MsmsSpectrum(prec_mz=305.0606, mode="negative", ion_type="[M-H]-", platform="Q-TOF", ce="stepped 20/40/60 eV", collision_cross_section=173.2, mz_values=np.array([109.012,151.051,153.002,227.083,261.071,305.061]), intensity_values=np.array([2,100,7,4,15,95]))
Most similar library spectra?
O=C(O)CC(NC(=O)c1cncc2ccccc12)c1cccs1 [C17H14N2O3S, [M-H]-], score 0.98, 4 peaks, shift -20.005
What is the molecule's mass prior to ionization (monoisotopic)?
306.0674
Candidate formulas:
C14H14N2O4S (+1.5 ppm), C16H16Cl2N2 (-3.8 ppm), C12H17ClFN2O2P (-7.0 ppm); 71 CHNOPSFCl formulas within 10 ppm
Suggest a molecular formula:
C14H14N2O4S
Which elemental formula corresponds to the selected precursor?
C14H13N2O4S-
MS2 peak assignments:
261.071 C13H13N2O2S-, 153.002 C7H5O2S-, 151.051 C7H7N2O2-
Molecular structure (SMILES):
Cn1cc(C(=O)NC(CC(=O)O)c2cccs2)ccc1=O
Name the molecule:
3-[(1-methyl-6-oxo-1,6-dihydropyridin-3-yl)formamido]-3-(thiophen-2-yl)propanoic acid
